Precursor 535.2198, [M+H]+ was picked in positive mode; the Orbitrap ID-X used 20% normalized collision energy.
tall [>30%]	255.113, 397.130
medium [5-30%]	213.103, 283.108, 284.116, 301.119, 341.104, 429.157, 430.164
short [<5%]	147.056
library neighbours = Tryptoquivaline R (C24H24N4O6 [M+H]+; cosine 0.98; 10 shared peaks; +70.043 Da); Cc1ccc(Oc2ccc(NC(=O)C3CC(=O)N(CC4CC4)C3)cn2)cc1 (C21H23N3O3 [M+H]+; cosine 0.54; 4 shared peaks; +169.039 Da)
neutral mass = 534.2114
formula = C28H30N4O7
fragments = 397.130 C23H17N4O3+, 283.108 C16H15N2O3+, 255.113 C15H15N2O2+
smiles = COC(=O)C(CC1(OC(=O)C(C)C)c2ccccc2N2C(=O)C(C)(C)N(O)C21)n1cnc2ccccc2c1=O
